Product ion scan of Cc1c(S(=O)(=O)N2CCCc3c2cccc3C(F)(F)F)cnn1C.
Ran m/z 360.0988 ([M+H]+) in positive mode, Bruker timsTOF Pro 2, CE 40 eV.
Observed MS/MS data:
95.061 : 14.0 <C5H7N2+>
96.069 : 100.0 <C5H8N2+>
131.073 : 2.0 <C9H9N+>
132.081 : 2.5 <C9H10N+>
153.052 : 4.7 <C9H7F2+>
159.023 : 10.3 <C5H7N2O2S+>
161.038 : 10.5 <C5H9N2O2S+>
180.063 : 10.6
186.053 : 3.3 <C9H7F3N+>
200.069 : 39.3 <C10H9F3N+>
201.076 : 56.8
248.099 : 3.6
256.125 : 2.2
276.131 : 4.0
CCS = 173.3
